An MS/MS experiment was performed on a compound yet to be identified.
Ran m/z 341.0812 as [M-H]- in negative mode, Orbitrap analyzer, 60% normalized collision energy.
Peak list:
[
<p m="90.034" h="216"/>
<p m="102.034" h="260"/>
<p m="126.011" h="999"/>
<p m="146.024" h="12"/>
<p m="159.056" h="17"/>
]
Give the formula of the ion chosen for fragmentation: C17H14ClN4O2-. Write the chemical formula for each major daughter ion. 102.034 C7H4N-, 90.034 C6H4N-. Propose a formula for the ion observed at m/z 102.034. C7H4N-. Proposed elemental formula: C17H15ClN4O2. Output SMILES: Cn1nc(CNC(=O)Nc2ccccc2Cl)c2ccccc2c1=O.
